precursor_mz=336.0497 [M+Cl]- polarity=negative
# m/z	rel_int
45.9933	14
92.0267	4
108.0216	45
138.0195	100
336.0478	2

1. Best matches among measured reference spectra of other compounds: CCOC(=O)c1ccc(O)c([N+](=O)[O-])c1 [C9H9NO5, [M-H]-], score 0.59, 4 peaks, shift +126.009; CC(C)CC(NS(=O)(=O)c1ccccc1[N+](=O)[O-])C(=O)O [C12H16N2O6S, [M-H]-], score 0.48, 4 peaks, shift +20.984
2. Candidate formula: C12H15NO8
3. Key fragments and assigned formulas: 138.0195 C6H4NO3-, 45.9933 NO2-
4. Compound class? Organic oxygen compounds > Organooxygen compounds > Carbohydrates and carbohydrate conjugates
5. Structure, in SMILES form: O=[N+]([O-])c1ccc(OC2OC(CO)C(O)C(O)C2O)cc1
6. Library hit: p-Nitrophenyl-alpha-galactopyranoside
7. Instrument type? Orbitrap ID-X, MSn scans merged into one pseudo-MS2
8. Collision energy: merged NCE 15/20/40/60
